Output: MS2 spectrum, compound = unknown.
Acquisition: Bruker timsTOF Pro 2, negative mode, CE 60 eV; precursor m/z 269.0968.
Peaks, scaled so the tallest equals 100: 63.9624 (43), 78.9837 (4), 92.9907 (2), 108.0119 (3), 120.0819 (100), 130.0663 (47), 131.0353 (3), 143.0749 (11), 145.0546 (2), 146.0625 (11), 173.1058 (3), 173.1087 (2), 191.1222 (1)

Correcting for [M-H]-, the parent compound comes out at 269.0968 + 1.0073 = 270.1041 Da.
Tolerance 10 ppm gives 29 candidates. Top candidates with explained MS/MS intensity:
C12H18N2O3S +1.0 ppm, 96%
C12H16ClFN4 -2.5 ppm, 78%
C8H17F2N4O2P -6.1 ppm, 80%
C12H15FN2O4 +9.2 ppm, 79%
Unlike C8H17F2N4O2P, C12H18N2O3S can explain m/z 63.9624, namely as O2S-.
Fragments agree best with C12H18N2O3S, which has 5 rings plus double bonds and a +1.0 ppm error.
Given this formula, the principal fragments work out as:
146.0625 C9H8NO-, loss of C3H9NO2S
143.0749 C10H9N-, loss of C2H8NO3S
130.0663 C9H8N-, loss of C3H9NO3S
120.0819 C8H10N-, loss of C4H7NO3S
63.9624 O2S-, loss of C12H17N2O
Interpreted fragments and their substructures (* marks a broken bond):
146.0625 *C(=O)Nc1c(C)cccc1C
120.0819 *Nc1c(C)cccc1C
Output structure Cc1cccc(C)c1NC(=O)CN(C)S(C)(=O)=O, formula C12H18N2O3S.
